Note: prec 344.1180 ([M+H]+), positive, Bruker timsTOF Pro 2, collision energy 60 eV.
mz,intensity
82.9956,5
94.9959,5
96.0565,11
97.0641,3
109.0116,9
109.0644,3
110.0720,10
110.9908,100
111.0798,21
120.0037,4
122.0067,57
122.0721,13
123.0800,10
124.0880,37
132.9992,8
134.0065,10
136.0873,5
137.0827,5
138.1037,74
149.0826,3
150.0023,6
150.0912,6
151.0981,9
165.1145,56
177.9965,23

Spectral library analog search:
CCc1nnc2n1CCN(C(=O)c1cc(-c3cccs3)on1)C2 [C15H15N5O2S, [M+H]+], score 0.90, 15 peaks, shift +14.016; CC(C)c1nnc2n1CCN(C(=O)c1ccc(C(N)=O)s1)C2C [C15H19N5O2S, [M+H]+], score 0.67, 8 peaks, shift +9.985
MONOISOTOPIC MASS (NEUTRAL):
343.1103
Candidate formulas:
C16H17N5O2S (+1.2 ppm), C23H18ClN (-6.0 ppm), C13H19Cl2N7 (+8.2 ppm); 69 CHNOPSFCl formulas within 10 ppm
Which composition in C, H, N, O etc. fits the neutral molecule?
C16H17N5O2S
Which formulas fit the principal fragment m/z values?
177.9965 C8H4NO2S+; 165.1145 C8H13N4+; 138.1037 C7H12N3+; 134.0065 C7H4NS+; 124.0880 C6H10N3+; 122.0721 C6H8N3+; 122.0067 C6H4NS+; 96.0565 C4H6N3+
Suggested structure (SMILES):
CC(C)c1nnc2n1CCN(C(=O)c1cc(-c3cccs3)on1)C2
Chemical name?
3-[3-(propan-2-yl)-5H,6H,7H,8H-[1,2,4]triazolo[4,3-a]pyrazine-7-carbonyl]-5-(thiophen-2-yl)-1,2-oxazole
